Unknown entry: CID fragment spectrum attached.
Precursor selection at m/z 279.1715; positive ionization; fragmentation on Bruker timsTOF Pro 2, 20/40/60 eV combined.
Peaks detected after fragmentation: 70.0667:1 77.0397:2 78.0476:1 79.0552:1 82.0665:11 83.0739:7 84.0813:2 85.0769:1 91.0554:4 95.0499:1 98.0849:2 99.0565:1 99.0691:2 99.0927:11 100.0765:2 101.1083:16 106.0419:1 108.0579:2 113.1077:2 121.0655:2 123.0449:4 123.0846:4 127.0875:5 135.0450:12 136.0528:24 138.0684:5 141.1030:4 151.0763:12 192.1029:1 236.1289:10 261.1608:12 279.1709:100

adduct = [M+H]+
neutral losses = H2O (water) to 261.1608
formula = C15H22N2O3
groups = amide; methoxy; secondary amine; benzene ring
smiles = COc1cc(C)ccc1OCC(=O)N1CCCNCC1
